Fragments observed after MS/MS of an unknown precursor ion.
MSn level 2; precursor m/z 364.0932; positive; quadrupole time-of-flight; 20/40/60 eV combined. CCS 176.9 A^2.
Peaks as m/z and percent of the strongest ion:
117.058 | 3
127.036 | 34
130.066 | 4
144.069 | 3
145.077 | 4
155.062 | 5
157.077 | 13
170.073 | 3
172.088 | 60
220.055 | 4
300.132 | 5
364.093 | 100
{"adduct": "[M+H]+", "neutral_mass": "363.0853", "precursor_ion": "C17H16F2N3O2S+", "fragments": "127.036 C7H5F2+", "formula": "C17H15F2N3O2S", "rdbe": "11", "groups": "sulfonamide; benzene ring; imidazole; aryl fluoride", "name": "1-(2,4-difluorophenyl)-N-{[2-(1H-imidazol-1-yl)phenyl]methyl}methanesulfonamide", "smiles": "O=S(=O)(Cc1ccc(F)cc1F)NCc1ccccc1-n1ccnc1"}
